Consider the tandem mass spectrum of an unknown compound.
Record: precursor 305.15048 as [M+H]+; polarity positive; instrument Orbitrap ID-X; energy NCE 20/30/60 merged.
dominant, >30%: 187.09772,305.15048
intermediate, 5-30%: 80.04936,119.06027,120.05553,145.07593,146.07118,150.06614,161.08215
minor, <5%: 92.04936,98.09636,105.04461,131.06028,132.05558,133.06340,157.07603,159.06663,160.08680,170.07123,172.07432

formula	C17H16N6
groups	aniline nitrogen, benzene ring, imidazole, pyrazole
smiles	c12ccccc1ncn2C1CN(c2nccn3nc(C)cc23)C1
